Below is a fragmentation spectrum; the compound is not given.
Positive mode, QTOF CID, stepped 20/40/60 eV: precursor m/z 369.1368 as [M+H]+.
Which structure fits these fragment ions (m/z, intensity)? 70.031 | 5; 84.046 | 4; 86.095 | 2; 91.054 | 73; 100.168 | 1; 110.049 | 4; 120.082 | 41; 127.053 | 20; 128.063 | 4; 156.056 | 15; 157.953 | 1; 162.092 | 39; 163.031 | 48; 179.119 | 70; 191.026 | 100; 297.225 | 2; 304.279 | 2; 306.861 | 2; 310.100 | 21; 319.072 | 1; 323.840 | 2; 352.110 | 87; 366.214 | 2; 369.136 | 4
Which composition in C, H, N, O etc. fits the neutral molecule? C21H21ClN2O2. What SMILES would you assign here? NC(=O)CCN(Cc1ccccc1)C(=O)C1C2Cc3cc(Cl)ccc3C21. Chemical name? 3-(N-benzyl-1-{4-chloro-1H,1aH,6H,6aH-cyclopropa[a]inden-1-yl}formamido)propanamide.
